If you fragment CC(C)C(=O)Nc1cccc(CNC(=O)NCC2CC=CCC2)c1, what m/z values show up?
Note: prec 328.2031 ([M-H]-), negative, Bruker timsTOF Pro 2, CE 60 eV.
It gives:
92.049	6
117.047	7
121.077	100
122.072	3
132.047	8
147.079	7
175.099	25
189.104	8
191.120	40
Collision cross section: 181.0
